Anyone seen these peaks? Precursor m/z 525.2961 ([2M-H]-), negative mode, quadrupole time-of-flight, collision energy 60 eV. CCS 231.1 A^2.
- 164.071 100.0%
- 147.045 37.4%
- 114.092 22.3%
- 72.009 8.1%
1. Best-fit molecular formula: C15H21NO3
2. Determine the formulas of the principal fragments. 164.071 C9H10NO2-, 147.045 C9H7O2-, 114.092 C6H12NO-, 72.009 C2H2NO2-
3. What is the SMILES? CC(C)CCC(=O)NC(Cc1ccccc1)C(=O)O
